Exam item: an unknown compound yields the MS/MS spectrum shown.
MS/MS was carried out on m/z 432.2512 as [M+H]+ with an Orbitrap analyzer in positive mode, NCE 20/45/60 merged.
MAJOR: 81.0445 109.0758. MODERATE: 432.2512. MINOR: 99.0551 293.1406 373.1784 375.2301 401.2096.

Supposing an [M+H]+ ion, M works out to 432.2512 - 1.0073 = 431.2439 Da.
There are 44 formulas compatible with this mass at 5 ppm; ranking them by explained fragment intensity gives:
C24H29N7O +1.3 ppm, 100%
C21H30FN7O2 -1.3 ppm, 100%
C16H30F5N7O +1.7 ppm, 100%
Tie-break: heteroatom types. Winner C24H29N7O (+1.3 ppm, RDBE 14); runner-up C21H30FN7O2 needs more element kinds.
Taking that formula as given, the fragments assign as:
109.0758 C6H9N2+, loss of C18H21N5O
81.0445 C4H5N2+, loss of C20H25N5O
Thus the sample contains CBP/p300-IN-3 (C24H29N7O), drawn as CCN(CC)c1ccc(-c2nc3cc(C(=O)NC)ccc3n2Cc2ccn(CC)n2)cn1.
